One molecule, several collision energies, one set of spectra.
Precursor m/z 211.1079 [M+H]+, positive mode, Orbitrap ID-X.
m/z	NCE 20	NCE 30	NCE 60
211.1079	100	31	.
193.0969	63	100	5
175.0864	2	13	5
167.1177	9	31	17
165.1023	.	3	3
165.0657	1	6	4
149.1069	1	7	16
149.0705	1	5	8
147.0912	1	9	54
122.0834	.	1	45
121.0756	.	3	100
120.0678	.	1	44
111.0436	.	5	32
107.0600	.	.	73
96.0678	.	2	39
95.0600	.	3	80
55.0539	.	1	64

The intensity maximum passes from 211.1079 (C10H15N2O3+) at low energy to 121.0756 (C7H9N2+) at high energy.
Question: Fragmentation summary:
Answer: 193.0969 C10H13N2O2+, 175.0864 C10H11N2O+, 167.1177 C9H15N2O+, 149.1069 C9H13N2+, 147.0912 C9H11N2+, 122.0834 C7H10N2+, 121.0756 C7H9N2+, 120.0678 C7H8N2+
Question: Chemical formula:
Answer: C10H14N2O3
Question: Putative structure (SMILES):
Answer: Cn1ccnc1C1OCCCC1C(=O)O
